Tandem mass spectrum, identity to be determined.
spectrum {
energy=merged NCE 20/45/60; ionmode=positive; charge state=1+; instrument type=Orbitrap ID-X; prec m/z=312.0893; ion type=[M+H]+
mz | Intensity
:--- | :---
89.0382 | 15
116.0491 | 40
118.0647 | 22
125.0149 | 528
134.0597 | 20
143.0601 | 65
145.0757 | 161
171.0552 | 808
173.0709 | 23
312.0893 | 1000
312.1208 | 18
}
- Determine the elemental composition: C17H14ClN3O
- Proposed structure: O=C(NCc1cccc(Cl)c1)c1cccn1-c1cccnc1
- What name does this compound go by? N-[(3-CHLOROPHENYL)METHYL]-1-(PYRIDIN-3-YL)-1H-PYRROLE-2-CARBOXAMIDE
